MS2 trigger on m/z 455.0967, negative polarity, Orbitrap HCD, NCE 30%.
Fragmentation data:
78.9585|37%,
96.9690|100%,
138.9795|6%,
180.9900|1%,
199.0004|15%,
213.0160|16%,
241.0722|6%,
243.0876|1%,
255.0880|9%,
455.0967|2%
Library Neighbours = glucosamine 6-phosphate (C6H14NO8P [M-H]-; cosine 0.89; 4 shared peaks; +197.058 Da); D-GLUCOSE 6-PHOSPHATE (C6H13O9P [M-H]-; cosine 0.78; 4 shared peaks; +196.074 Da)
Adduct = [M-H]-
Candidate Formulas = C17H21N4O9P (-1.4 ppm), C17H21FN6O4S2 (-2.2 ppm), C25H17FN4O2S (-3.6 ppm); 186 CHNOPSFCl formulas within 5 ppm
Formula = C17H21N4O9P
Fragments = 138.9795 C2H4O5P-; 96.9690 H2O4P-; 78.9585 O3P-
Diagnostic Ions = 96.9690 = dihydrogen phosphate; 78.9585 = metaphosphate
Class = Nucleosides, nucleotides, and analogues / Flavin nucleotides
Smiles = Cc1cc2nc3c(=O)[nH]c(=O)nc-3n(CC(O)C(O)C(O)COP(=O)(O)O)c2cc1C
Name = flavin mononucleotide
Reported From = Homo sapiens
